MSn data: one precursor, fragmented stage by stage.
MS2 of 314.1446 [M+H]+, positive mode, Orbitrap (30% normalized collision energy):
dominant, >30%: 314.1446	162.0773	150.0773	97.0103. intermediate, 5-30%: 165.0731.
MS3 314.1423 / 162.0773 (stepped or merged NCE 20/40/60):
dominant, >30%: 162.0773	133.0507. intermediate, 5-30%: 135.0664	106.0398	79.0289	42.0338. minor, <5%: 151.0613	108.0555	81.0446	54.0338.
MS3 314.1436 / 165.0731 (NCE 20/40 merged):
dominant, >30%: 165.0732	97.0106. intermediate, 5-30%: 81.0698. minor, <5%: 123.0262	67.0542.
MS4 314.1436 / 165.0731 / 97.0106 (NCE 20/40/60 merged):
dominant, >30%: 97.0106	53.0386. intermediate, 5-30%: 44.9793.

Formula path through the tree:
C16H20N5S+, minus C9H12S gives C7H8N5+
C16H20N5S+, minus C6H7N5 gives C10H13S+, minus C5H8 gives C5H5S+
{"formula": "C16H19N5S", "smiles": "Cn1cnc2c(NCC3(c4ccsc4)CCCC3)ncnc21"}
